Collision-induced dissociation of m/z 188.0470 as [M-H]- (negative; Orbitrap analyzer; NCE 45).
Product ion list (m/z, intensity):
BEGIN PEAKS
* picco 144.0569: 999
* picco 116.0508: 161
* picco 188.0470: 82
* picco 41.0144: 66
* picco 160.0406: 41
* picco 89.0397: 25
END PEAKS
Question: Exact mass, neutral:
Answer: 189.0538
Question: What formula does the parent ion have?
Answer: C9H6N3O2-
Question: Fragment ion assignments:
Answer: 144.0569 C8H6N3-
Question: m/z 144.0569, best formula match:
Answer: C8H6N3-
Question: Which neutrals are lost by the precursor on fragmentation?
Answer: CO2 (carbon dioxide) to 144.0569
Question: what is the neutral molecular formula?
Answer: C9H7N3O2
Question: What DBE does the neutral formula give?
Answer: 8
Question: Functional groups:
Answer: carboxylic acid; benzene ring
Question: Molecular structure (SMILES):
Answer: O=C(O)c1ccc(-c2ncn[nH]2)cc1
